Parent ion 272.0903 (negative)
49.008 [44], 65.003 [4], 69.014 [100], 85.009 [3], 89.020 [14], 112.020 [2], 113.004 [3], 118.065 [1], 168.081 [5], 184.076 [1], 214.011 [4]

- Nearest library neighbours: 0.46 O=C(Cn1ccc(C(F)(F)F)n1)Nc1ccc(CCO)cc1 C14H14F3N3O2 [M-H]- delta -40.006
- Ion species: [M-H]-
- Possible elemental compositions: C13H14F3NO2 (-0.3 ppm), C11H11N7O2 (+0.6 ppm), C8H20NO7P (-0.6 ppm), C9H20ClNO6 (-1.2 ppm), C8H12FN7O3 (-3.6 ppm); 15 CHNOPSFCl formulas within 5 ppm
- Which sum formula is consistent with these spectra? C13H14F3NO2
- What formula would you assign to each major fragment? 89.020 C4H3F2-; 85.009 C7H-; 65.003 C4HO-
- Best-matching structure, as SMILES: O=C(O)C1CN(Cc2ccccc2)CC1C(F)(F)F
- Which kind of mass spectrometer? Orbitrap ID-X
- Collision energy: 60% (normalized)
